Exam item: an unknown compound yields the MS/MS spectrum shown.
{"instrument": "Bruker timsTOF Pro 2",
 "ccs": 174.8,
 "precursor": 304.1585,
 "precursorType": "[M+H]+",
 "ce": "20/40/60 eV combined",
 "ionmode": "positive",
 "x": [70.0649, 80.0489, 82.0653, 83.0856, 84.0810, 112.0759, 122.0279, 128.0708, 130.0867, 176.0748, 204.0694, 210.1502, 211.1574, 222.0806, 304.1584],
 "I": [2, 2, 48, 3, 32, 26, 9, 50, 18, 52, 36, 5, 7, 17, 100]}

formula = C14H25NO4S
smiles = CCS(=O)(=O)N1CCC(C(=O)OC2CCCCC2)CC1
